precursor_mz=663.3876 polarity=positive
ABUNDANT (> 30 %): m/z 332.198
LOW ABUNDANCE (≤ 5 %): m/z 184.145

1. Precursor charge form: [2M+H]+
2. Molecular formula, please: C18H25N3O3
3. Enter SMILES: CCc1ccc(O)c(C(=O)N2CCC(N3CCCNC3=O)CC2)c1
4. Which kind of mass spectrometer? Bruker timsTOF Pro 2
5. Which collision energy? 20 eV
6. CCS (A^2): 258.0
